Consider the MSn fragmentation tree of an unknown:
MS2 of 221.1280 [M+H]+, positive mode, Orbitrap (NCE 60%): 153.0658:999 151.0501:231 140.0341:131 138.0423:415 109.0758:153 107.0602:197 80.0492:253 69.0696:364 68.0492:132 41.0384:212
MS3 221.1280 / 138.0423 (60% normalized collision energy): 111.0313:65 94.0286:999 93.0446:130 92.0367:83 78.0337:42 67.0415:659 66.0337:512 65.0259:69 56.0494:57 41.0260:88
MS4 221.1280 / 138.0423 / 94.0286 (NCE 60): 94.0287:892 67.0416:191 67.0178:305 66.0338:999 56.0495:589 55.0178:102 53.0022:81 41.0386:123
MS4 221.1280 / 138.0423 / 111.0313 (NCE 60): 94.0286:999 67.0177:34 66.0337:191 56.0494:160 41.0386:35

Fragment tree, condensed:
C12H17N2O2+, minus C6H11 gives C6H6N2O2+, minus CH2NO gives C5H4NO+
C12H17N2O2+, minus C6H11 gives C6H6N2O2+, minus CHN gives C5H5NO2+
FORMULA	C12H16N2O2
SMILES	CN(c1cc(C(=O)O)ccn1)C1CCCC1
